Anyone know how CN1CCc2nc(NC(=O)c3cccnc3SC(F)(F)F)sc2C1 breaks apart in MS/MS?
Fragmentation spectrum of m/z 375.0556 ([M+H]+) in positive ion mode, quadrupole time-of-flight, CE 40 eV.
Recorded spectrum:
96.0245; 6
124.0199; 26
155.0075; 2
175.0143; 22
205.9890; 100 <C7H3F3NOS+>
207.9849; 6
230.0393; 2 <C11H8N3OS+>
232.0345; 4
262.0104; 4 <C11H8N3OS2+>
264.0070; 5
292.0005; 9 <C12H7FN3OS2+>
332.0126; 4 <C12H9F3N3OS2+>
CCS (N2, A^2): 186.6
